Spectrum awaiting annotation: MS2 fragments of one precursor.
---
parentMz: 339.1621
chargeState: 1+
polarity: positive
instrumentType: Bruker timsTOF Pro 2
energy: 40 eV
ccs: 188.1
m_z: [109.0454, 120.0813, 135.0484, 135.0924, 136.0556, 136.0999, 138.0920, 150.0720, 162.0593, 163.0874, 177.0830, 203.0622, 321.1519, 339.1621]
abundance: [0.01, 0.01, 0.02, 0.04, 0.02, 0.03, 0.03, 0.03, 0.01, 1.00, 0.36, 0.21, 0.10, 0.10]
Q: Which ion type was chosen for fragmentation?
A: [M+H]+
Q: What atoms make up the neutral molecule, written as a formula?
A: C19H19FN4O
Q: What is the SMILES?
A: Cc1cc(C)c(NC(=O)c2nn(-c3ccc(F)cc3)cc2C)c(C)n1
Q: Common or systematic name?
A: 1-(4-fluorophenyl)-4-methyl-N-(2,4,6-trimethylpyridin-3-yl)-1H-pyrazole-3-carboxamide
